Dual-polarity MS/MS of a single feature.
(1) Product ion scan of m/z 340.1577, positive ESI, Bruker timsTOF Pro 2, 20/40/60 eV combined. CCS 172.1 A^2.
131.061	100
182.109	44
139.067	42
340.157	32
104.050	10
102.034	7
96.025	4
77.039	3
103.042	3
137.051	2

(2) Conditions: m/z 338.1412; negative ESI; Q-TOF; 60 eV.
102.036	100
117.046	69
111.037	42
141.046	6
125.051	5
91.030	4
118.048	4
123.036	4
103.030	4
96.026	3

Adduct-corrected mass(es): 339.1504 from 340.1577 as [M+H]+, 339.1485 from 338.1412 as [M-H]-.
Question: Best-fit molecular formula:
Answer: C18H18FN5O
Question: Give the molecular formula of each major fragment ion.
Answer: from the [M+H]+ precursor, 182.109 C9H13FN3+; 139.067 C7H8FN2+; 131.061 C8H7N2+; 104.050 C7H6N+; 102.034 C7H4N+
Question: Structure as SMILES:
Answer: N#Cc1ccc(NCC(=O)N2CCN(c3ccc(F)cn3)CC2)cc1
